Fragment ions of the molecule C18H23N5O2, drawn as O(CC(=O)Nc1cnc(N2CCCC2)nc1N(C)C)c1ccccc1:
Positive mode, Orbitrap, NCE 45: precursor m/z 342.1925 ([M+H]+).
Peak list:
**large, >30%** 178.1080; 179.1159; 194.1393; 206.1395; 220.1552; 221.1267; 234.1345; 342.1922
